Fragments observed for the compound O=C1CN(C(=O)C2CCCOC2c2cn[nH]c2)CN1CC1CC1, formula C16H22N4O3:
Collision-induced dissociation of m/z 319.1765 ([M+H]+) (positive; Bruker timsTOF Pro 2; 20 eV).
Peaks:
+++ 30-100%: [319.1774, 141.1026, 135.0921, 179.0819]
++ 5-30%: [239.1395, 220.1090, 139.0871, 248.1037, 168.0662, 84.0810, 111.0444, 265.1305, 236.1040, 151.0875, 233.1294, 107.0610]
+ 0-5%: [181.0972, 191.0820, 81.0451]
Collision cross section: 180.3
